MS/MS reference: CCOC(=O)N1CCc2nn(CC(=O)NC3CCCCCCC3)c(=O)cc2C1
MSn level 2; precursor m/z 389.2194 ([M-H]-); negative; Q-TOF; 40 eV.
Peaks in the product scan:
148.0519 (999), 162.0672 (28), 316.1905 (66)
CCS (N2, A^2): 204.7
